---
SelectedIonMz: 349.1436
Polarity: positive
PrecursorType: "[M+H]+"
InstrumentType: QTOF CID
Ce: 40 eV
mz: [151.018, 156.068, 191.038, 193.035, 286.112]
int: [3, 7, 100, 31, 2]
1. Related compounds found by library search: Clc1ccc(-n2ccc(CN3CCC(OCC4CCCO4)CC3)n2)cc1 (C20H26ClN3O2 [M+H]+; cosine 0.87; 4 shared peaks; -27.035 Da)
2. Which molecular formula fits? C17H21ClN4O2
3. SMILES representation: NC(=O)CC1(O)CCCN(Cc2ccn(-c3ccc(Cl)cc3)n2)C1
